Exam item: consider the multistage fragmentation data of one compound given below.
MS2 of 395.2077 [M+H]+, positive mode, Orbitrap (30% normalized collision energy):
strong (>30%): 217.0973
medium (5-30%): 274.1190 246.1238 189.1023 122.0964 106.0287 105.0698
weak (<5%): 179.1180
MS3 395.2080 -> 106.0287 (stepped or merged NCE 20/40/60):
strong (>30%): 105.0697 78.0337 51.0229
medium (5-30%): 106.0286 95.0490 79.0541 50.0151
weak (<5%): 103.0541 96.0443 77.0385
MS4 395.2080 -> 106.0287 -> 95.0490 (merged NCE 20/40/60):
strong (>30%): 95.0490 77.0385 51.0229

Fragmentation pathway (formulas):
C22H27N4O3+ -(C16H23N3O2)-> C6H4NO+
1. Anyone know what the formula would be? C22H26N4O3
2. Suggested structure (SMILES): O=C(CNC(=O)C1CCCN(C(=O)c2ccncc2)C1)NCCc1ccccc1
